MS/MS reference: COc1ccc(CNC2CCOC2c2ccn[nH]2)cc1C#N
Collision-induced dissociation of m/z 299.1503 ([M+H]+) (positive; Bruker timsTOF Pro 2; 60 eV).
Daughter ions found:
strong (>30%): 91.055 [C7H7+]
medium (5-30%): 77.039 [C6H5+] 103.042 [C7H5N+] 117.058 [C8H7N+] 118.066 [C8H8N+] 119.050 [C8H7O+] 146.061 [C9H8NO+]
weak (<5%): 81.045 [C4H5N2+] 89.039 [C7H5+] 90.047 [C7H6+] 92.050 [C6H6N+] 105.034 [C7H5O+] 109.077 [C6H9N2+] 116.050 [C8H6N+] 130.029 [C8H4NO+]
CCS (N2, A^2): 173.4
